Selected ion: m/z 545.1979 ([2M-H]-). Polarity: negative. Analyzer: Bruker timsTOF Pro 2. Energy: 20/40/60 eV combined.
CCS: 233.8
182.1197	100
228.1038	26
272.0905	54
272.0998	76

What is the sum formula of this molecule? C12H19NO4S. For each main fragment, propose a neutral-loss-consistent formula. 182.1197 C10H16NO2-. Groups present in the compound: carboxylic acid, amide, thioether. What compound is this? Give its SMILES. O=C(CCC1CCCO1)NC1(C(=O)O)CCSC1.
